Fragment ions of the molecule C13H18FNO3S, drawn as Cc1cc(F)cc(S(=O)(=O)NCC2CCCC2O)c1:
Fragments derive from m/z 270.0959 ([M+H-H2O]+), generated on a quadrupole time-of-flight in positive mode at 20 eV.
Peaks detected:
79.0543, 4 <C6H7+>
81.0699, 22 <C6H9+>
96.0810, 3 <C6H10N+>
109.0452, 47 <C7H6F+>
137.0508, 3 <C4H11NO2S+>
173.0073, 100 <C7H6FO2S+>
175.0036, 7
190.0342, 8 <C7H9FNO2S+>
202.0337, 74 <C8H9FNO2S+>
270.0965, 16 <C13H17FNO2S+>
CCS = 162.3
